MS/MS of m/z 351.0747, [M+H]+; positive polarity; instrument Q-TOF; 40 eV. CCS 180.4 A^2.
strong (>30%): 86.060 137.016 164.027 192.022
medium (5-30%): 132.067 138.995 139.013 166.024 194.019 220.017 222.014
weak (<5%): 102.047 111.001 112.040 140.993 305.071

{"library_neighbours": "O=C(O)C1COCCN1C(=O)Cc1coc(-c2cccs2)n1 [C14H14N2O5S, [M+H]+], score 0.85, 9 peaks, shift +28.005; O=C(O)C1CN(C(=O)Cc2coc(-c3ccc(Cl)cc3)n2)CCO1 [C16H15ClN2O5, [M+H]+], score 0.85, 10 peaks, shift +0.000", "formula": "C16H15ClN2O5", "fragments": "192.022 C10H7ClNO+; 164.027 C9H7ClN+; 86.060 C4H8NO+", "groups": "carboxylic acid, amide, benzene ring, morpholine, aryl chloride", "smiles": "C(=O)(Cc1coc(-c2ccc(Cl)cc2)n1)N1CCOCC1C(=O)O", "name": "4-{2-[2-(4-chlorophenyl)-1,3-oxazol-4-yl]acetyl}morpholine-3-carboxylic acid"}
